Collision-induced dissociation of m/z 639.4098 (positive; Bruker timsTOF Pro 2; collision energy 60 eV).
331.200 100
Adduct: [2M+Na]+
Formula: C17H28N2O3
